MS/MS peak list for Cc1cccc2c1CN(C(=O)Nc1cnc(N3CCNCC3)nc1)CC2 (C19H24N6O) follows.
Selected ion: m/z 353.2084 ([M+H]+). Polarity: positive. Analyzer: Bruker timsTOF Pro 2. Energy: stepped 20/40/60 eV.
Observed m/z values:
strong (>30%): 163.062 [C7H7N4O+] 206.104 [C9H12N5O+] 353.209 [C19H25N6O+]
medium (5-30%): 136.051 148.112 [C10H14N+]
weak (<5%): 108.056 [C5H6N3+] 120.020 [C5H2N3O+] 121.040 137.047 [C5H5N4O+] 189.077 [C9H9N4O+]
